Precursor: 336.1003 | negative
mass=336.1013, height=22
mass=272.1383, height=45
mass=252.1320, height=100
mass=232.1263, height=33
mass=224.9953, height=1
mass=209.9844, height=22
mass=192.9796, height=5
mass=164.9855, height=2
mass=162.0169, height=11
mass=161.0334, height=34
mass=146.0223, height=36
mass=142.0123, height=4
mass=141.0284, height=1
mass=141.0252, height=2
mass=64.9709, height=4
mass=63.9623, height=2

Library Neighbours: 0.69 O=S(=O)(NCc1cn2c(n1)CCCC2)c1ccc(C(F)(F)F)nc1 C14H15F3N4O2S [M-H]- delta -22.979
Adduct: [M-H]-
Neutral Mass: 337.1072
Formula: C13H18F3N3O2S
Rdbe: 5
Name: N-[(1-methylpiperidin-3-yl)methyl]-6-(trifluoromethyl)pyridine-3-sulfonamide
Smiles: CN1CCCC(CNS(=O)(=O)c2ccc(C(F)(F)F)nc2)C1
Instrument: Bruker timsTOF Pro 2
Collision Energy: 40 eV
Ccs: 175.2
